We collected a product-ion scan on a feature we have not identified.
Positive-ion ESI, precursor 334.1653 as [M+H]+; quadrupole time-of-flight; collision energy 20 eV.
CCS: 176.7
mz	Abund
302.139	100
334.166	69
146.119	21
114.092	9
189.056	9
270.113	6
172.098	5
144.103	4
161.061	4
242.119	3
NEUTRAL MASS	333.1576
PRECURSOR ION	C18H24NO5+
FRAGMENTS	302.139 C17H20NO4+, 270.113 C16H16NO3+, 189.056 C11H9O3+, 146.119 C7H16NO2+, 114.092 C6H12NO+
NEUTRAL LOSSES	CH4O (methanol) to 302.139
FORMULA	C18H23NO5
RDBE	8
GROUPS	amide; methoxy; benzene ring; pyrrolidine; furan
SMILES	COCC1CC(OC)CN1C(=O)Cc1coc2cc(OC)ccc12
